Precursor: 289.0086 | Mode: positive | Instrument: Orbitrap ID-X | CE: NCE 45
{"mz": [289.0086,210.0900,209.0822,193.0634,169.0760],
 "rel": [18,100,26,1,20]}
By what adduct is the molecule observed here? [M+H]+
Which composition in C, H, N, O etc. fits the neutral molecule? C12H9BrN4
For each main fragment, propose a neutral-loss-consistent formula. 210.0900 C12H10N4+, 209.0822 C12H9N4+
Which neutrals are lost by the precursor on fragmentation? Br (a bromine radical) to 210.0900, BrH (hydrogen bromide) to 209.0822
Biosynthetic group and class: Alkaloids > Histidine alkaloids > Imidazole alkaloids
Proposed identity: 4-(5-bromo-1H-indol-3-yl)pyrimidin-2-amine
SMILES: Nc1nccc(-c2c[nH]c3ccc(Br)cc23)n1
